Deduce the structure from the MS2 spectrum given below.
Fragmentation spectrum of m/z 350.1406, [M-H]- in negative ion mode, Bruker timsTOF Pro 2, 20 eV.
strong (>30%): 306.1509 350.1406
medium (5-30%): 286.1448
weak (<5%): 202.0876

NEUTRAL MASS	351.1482
PRECURSOR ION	C18H21FNO5-
FRAGMENTS	306.1509 C17H21FNO3-, 286.1448 C17H20NO3-
NEUTRAL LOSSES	CO2 (carbon dioxide) to 306.1509
FORMULA	C18H22FNO5
RDBE	8
GROUPS	carboxylic acid, amide, benzene ring, piperidine, aryl fluoride
SMILES	O=C(O)c1ccc(C(=O)N2CCC(OCC3CCOC3)CC2)c(F)c1
